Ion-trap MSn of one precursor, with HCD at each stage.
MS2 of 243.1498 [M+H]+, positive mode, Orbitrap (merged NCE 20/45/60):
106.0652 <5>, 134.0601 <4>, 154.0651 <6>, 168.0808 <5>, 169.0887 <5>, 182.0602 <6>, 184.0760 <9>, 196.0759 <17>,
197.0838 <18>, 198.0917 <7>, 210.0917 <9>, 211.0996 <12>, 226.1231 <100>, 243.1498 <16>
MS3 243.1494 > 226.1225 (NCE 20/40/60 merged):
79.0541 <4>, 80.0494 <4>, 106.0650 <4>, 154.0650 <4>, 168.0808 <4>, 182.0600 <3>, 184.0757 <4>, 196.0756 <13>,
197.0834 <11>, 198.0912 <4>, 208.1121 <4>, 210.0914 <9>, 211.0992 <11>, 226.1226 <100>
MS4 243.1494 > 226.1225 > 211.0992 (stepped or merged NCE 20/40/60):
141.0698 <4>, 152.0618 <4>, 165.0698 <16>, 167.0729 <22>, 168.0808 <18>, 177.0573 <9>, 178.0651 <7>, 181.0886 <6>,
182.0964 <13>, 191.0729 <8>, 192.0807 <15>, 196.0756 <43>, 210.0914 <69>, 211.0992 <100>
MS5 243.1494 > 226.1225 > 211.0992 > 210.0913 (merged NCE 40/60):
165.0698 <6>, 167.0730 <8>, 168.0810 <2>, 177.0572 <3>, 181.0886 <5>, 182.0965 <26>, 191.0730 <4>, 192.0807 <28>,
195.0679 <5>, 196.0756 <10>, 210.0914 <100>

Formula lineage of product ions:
C15H19N2O+ -(H3N)-> C15H16NO+ -(CH3)-> C14H13NO+ -(H)-> C14H12NO+
{"formula": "C15H18N2O", "np_class": "Alkaloids / Pseudoalkaloids / Terpenoid alkaloids", "smiles": "NC12CC(C)=CC(Cc3[nH]c(=O)ccc31)C2=CC", "name": "Huperzine A", "reported_from": "Huperzia serrata, Phlegmariurus varius and others"}
